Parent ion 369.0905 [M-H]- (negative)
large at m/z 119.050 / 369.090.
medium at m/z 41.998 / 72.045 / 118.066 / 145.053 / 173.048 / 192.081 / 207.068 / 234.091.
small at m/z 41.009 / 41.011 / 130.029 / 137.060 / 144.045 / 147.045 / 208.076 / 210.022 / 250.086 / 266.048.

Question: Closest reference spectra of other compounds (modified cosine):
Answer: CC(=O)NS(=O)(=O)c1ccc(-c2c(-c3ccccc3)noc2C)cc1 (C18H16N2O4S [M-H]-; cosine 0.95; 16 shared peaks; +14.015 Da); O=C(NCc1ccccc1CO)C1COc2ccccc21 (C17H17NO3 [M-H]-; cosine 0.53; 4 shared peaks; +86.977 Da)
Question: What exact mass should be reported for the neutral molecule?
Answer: 370.0987
Question: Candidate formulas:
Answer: C13H19N6O3PS (+0.2 ppm), C22H14F4O (-0.8 ppm), C19H18N2O4S (-2.6 ppm); 70 CHNOPSFCl formulas within 5 ppm
Question: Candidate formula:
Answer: C19H18N2O4S
Question: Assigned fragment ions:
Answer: 234.091 C16H12NO-, 192.081 C14H10N-, 145.053 C9H7NO-, 144.045 C9H6NO-, 118.066 C8H8N-, 72.045 C3H6NO-, 41.998 CNO-
Question: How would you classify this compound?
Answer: Benzenesulfonamides
Question: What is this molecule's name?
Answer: Parecoxib
Question: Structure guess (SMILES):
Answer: CCC(=O)NS(=O)(=O)c1ccc(-c2c(-c3ccccc3)noc2C)cc1
Question: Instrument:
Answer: Orbitrap ID-X
Question: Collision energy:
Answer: NCE 20/45/60 merged
